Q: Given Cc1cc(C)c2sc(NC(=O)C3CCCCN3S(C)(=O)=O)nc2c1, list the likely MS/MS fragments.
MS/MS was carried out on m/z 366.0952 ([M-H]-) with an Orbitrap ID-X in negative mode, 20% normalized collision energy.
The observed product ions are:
S (>30%):
366.0927, 288.1156
M (5-30%):
286.1006, 188.0371, 177.0476, 78.9851
